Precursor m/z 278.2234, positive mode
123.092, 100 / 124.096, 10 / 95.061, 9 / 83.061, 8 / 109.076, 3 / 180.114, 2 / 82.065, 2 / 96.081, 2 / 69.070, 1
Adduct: [M+H]+
Neutral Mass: 277.2154
Formula: C16H27N3O
Groups: amide, pyrazole
Name: 1-[3,3-dimethyl-2-(propan-2-yl)azetidin-1-yl]-2-methyl-2-(1-methyl-1H-pyrazol-4-yl)propan-1-one
Smiles: CC1(C)CN(C(=O)C(C)(C)c2cnn(C)c2)C1C(C)C
Instrument: Bruker timsTOF Pro 2
Collision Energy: 40 eV
Ccs: 166.6
